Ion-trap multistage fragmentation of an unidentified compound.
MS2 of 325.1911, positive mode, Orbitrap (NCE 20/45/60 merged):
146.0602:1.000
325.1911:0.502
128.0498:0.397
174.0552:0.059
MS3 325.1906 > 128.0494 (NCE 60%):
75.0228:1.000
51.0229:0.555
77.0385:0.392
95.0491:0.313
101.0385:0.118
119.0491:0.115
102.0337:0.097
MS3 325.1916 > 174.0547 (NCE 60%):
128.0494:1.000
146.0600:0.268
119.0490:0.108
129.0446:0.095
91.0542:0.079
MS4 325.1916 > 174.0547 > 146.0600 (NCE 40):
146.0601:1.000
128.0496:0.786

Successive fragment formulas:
C20H25N2O2+ -(C11H19NO2)-> C9H6N+
- The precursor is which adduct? [M+H]+
- What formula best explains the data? C20H24N2O2
- Resolved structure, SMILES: O=C(c1nccc2ccccc12)N1CCC(C2CCOCC2)CC1
